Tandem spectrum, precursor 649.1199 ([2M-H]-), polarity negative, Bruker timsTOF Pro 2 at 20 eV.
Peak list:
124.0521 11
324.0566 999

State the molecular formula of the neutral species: C14H13ClFN3O3
Functional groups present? carboxylic acid; amide; benzene ring; pyrazole; aryl fluoride; aryl chloride
Structure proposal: Cn1nccc1C(=O)NC(CC(=O)O)c1ccc(Cl)c(F)c1
